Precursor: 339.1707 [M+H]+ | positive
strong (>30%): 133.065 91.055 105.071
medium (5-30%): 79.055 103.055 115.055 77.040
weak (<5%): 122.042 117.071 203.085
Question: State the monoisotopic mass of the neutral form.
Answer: 338.1630
Question: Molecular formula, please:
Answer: C20H22N2O3
Question: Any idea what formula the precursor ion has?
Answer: C20H23N2O3+
Question: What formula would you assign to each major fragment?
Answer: 133.065 C9H9O+; 105.071 C8H9+; 103.055 C8H7+; 91.055 C7H7+; 79.055 C6H7+
Question: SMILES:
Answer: c1ccc(CN(CCC(N)=O)C(=O)C2OCCc3ccccc32)cc1
Question: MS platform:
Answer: Bruker timsTOF Pro 2
Question: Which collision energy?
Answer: 60 eV
Question: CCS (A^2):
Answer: 259.9
